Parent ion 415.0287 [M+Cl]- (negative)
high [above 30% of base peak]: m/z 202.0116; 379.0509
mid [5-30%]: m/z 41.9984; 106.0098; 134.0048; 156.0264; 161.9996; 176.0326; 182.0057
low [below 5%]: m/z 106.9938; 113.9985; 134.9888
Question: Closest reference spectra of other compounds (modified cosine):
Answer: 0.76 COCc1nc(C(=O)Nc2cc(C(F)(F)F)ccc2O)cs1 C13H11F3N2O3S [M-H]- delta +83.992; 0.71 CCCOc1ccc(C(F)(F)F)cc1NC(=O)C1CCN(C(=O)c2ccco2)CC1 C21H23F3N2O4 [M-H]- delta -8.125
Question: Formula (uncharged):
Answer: C15H10F6N2O3
Question: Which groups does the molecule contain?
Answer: phenol, urea, benzene ring, trifluoromethyl
Question: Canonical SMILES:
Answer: c1cc(O)c(NC(=O)Nc2cc(C(F)(F)F)ccc2O)cc1C(F)(F)F
Question: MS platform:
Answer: Orbitrap ID-X, MSn scans merged into one pseudo-MS2
Question: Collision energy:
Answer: stepped or merged NCE 15/20/40/60
